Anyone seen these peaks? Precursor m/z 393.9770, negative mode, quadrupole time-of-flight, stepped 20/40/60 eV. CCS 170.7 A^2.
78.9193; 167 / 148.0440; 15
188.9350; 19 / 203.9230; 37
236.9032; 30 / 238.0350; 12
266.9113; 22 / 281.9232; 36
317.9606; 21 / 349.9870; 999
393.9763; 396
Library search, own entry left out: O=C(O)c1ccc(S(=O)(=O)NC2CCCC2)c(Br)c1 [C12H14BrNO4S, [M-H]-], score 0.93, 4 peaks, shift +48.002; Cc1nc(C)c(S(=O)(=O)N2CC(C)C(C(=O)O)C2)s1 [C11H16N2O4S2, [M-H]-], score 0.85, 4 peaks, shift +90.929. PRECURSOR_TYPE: [M-H]-. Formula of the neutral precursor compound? C13H15BrFNO5S. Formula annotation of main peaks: 349.9870 C12H14BrFNO3S-, 78.9193 Br-. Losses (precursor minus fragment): CO2 (carbon dioxide) to 349.9870. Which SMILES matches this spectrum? COc1cc(Br)c(F)cc1S(=O)(=O)N1CCCC(C(=O)O)C1. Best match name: 1-(4-bromo-5-fluoro-2-methoxybenzenesulfonyl)piperidine-3-carboxylic acid.
